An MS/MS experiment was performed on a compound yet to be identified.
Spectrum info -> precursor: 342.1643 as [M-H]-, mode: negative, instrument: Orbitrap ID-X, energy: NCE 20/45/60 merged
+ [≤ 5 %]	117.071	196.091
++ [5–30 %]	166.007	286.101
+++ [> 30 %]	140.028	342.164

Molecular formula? C19H25N3OS. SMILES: c1(NC(=O)C(CC)c2ccccc2)c2c(nn1C(C)(C)C)CSC2.
